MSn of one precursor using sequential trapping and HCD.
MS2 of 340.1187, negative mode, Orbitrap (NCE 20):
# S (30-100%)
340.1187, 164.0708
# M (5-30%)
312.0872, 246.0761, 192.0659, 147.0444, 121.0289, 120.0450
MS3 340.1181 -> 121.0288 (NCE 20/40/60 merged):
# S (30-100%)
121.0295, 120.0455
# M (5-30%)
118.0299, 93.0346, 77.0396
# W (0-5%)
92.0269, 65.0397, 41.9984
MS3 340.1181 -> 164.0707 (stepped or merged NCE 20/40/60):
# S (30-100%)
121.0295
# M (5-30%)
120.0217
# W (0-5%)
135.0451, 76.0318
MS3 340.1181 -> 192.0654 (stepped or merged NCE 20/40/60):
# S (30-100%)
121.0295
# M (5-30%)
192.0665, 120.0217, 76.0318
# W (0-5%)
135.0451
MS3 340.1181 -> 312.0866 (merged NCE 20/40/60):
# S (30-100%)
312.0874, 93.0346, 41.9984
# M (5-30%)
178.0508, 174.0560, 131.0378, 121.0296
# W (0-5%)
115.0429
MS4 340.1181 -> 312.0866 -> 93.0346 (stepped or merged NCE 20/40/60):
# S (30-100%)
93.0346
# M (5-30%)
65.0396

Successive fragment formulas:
C19H18NO5- -(C12H13NO3)-> C7H5O2-
C19H18NO5- -(C10H8O3)-> C9H10NO2-
C19H18NO5- -(C9H8O2)-> C10H10NO3-
C19H18NO5- -(C2H4)-> C17H14NO5- -(C11H9NO4)-> C6H5O-
{"adduct": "[M-H]-", "formula": "C19H19NO5", "smiles": "C(NC(=O)c1ccc(C(=O)OC)cc1)C1(O)CCOc2ccccc21"}
